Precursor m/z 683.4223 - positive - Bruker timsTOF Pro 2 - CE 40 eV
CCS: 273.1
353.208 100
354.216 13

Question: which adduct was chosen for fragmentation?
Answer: [2M+Na]+
Question: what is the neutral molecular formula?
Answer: C17H26N6O
Question: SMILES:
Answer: Cc1nc(C2CCCCN2C(=O)c2cn(C(C)(C)C)nc2C)n[nH]1
